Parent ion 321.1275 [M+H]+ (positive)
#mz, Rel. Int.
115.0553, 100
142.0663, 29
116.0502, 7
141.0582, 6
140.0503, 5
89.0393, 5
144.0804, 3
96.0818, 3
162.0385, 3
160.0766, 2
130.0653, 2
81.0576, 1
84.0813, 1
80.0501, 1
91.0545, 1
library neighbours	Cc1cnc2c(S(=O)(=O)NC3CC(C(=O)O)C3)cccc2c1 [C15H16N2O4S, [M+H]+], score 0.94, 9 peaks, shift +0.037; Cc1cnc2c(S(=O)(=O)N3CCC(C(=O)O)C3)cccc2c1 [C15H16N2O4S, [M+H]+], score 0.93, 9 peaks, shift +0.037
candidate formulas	C16H18ClFN4 (-0.6 ppm), C16H20N2O3S (+2.4 ppm), C13H19ClF2N4O (-4.1 ppm), C9H20F3N4O3P (-7.1 ppm); 56 CHNOPSFCl formulas within 10 ppm
formula	C16H20N2O3S
fragments	144.0804 C10H10N+, 142.0663 C10H8N+, 140.0503 C10H6N+
smiles	Cc1cnc2c(S(=O)(=O)N3CC(C)C(CO)C3)cccc2c1
instrument	Bruker timsTOF Pro 2
collision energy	60 eV
ccs	172.0
